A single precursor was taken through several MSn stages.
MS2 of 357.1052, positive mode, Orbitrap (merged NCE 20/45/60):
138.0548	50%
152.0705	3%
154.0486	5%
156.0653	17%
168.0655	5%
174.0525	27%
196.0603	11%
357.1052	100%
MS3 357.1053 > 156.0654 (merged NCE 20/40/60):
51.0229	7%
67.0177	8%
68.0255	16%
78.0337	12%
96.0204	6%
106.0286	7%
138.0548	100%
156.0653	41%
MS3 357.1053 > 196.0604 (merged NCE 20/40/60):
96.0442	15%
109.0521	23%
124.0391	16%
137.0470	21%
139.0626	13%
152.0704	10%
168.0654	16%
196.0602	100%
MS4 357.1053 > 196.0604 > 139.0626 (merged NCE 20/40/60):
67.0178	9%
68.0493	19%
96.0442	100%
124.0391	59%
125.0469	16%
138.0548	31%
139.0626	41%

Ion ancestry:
C16H16F3N2O4+ -(C9H6F3NO)-> C7H10NO3+
C16H16F3N2O4+ -(C7H6F3N)-> C9H10NO4+ -(C2HO2)-> C7H9NO2+
- Which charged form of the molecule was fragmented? [M+H]+
- Give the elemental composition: C16H15F3N2O4
- Output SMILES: C(=O)(Cn1cc(OC)c(=O)cc1CO)Nc1cccc(C(F)(F)F)c1
